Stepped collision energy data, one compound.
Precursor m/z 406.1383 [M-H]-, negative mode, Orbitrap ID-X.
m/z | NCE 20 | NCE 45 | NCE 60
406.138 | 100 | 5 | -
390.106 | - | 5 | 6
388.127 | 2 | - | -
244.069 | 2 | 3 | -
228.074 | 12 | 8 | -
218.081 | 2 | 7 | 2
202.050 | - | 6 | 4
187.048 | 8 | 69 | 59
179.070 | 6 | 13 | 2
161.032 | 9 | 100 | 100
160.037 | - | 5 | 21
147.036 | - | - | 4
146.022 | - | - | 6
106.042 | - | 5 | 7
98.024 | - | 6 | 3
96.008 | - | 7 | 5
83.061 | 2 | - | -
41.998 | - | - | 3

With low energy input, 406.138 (C20H19F3N3O3-) is the prominent product ion; with high energy input, 161.032 (C6H4F3N2-) is.
Which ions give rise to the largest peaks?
228.074 C10H9F3N3-; 187.048 C8H6F3N2-; 161.032 C6H4F3N2-; 160.037 C7H5F3N-
Neutral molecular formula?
C20H20F3N3O3
Substance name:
4-[3-(4-Methoxyphenyl)propanoyl]-1-[2-(trifluoromethyl)pyridin-4-yl]piperazin-2-one
Predicted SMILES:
COc1ccc(CCC(=O)N2CCN(c3ccnc(C(F)(F)F)c3)C(=O)C2)cc1
